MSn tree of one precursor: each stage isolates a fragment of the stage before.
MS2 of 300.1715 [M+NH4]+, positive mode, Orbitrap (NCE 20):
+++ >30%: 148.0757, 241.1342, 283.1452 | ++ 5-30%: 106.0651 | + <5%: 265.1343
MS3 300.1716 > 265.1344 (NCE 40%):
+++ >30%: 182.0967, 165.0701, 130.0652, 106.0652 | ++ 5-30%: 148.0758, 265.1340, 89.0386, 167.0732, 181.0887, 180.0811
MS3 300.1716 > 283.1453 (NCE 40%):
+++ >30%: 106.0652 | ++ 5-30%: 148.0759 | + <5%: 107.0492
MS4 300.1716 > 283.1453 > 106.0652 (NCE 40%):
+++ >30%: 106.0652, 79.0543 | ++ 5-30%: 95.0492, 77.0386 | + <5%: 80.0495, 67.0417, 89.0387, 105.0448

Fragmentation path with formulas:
C17H22N3O2+ -(H5NO)-> C17H17N2O+
C17H22N3O2+ -(H3N)-> C17H19N2O2+ -(C10H11NO2)-> C7H8N+
Formula	C17H18N2O2
Class	Benzene and substituted derivatives / Diphenylmethanes
Name	4',4''-Methylenebis(acetanilide)
Smiles	CC(=O)Nc1ccc(Cc2ccc(NC(C)=O)cc2)cc1
